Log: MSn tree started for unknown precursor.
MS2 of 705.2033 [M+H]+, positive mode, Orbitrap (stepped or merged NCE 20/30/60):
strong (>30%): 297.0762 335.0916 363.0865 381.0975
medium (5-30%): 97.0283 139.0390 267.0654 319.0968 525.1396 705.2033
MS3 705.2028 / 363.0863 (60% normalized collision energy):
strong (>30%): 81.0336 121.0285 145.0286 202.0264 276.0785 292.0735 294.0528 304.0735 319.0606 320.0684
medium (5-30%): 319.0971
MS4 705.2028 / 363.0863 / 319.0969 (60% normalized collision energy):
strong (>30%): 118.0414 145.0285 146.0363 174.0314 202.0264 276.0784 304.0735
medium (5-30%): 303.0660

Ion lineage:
C33H37O17+, minus C12H22O11 gives C21H15O6+, minus CO2 gives C20H15O4+
Identify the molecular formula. C33H36O17
Structure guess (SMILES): COc1c(C2OCC(OC(C)=O)C(OC(C)=O)C2OC(C)=O)c(O)cc2oc(-c3ccc(OC4OC(CO)C(O)C(O)C4O)cc3)cc(=O)c12
